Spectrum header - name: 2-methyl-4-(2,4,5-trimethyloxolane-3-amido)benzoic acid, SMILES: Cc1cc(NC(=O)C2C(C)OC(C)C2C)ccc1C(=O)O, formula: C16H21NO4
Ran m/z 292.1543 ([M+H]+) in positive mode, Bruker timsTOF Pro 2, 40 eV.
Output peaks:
Mz = [79.0555,95.0851,108.0814,134.0603,150.0560,163.0756,223.1185];
RelativeIntensity = [593,394,1000,790,869,375,59];
ion = ["C6H7+","C7H11+","C7H10N+","C8H8NO+","C8H8NO2+","",""]
